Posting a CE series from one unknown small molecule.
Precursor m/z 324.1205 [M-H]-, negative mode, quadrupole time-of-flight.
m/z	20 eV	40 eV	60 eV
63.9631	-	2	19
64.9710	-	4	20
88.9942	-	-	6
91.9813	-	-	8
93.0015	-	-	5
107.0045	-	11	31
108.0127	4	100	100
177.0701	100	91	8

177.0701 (C6H13N2O2S-) is most intense at low collision energy but is overtaken by 108.0127 (C2H6NO2S-) at high collision energy.
Fragments	177.0701 C6H13N2O2S-; 108.0127 C2H6NO2S-; 64.9710 HO2S-; 63.9631 O2S-
Formula	C12H21F2N3O3S
Smiles	CCNS(=O)(=O)C1CCN(C(=O)NCC2(C(F)F)CC2)C1
